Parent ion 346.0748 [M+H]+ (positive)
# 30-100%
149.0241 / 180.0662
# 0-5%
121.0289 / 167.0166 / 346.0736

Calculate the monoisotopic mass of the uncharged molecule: 345.0671. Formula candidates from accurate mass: C17H15NO5S (+1.2 ppm), C19H12N3O2P (+2.3 ppm), C14H19NO5S2 (-8.5 ppm), C10H16FNO11 (-9.3 ppm); 94 CHNOPSFCl formulas within 10 ppm. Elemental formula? C17H15NO5S. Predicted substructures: carboxylic acid, amide, sulfone, benzene ring. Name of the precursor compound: 4-[(1,1-dioxo-2,3-dihydro-1lambda6-benzothiophen-3-yl)(methyl)carbamoyl]benzoic acid. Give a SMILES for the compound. CN(C(=O)c1ccc(C(=O)O)cc1)C1CS(=O)(=O)c2ccccc21. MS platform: Bruker timsTOF Pro 2. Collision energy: 20 eV. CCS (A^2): 177.6.
